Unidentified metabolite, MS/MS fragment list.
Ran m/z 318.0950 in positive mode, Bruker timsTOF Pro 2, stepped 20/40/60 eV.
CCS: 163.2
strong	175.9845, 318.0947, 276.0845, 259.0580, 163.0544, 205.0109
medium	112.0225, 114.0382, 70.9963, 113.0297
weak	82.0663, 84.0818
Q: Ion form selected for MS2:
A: [M+H]+
Q: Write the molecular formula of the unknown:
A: C12H19N3O3S2
Q: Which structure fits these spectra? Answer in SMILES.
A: CC(=O)NC1CCN(S(=O)(=O)c2sc(C)nc2C)CC1
Q: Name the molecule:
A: N-{1-[(2,4-dimethyl-1,3-thiazol-5-yl)sulfonyl]piperidin-4-yl}acetamide
